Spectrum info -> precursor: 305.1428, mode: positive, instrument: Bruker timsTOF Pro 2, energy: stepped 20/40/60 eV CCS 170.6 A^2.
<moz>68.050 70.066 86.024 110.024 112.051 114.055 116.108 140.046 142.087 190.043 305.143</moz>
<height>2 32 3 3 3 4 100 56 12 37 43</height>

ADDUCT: [M+H]+
FORMULA: C12H18F2N4O3
FRAGMENTS: 190.043 C6H6F2N3O2+; 140.046 C5H6N3O2+; 116.108 C6H14NO+
SMILES: CCOC1CCN(C(=O)Nc2cc(OC(F)F)n(C)n2)C1
NAME: (3S)-N-[5-(difluoromethoxy)-1-methyl-1H-pyrazol-3-yl]-3-ethoxypyrrolidine-1-carboxamide
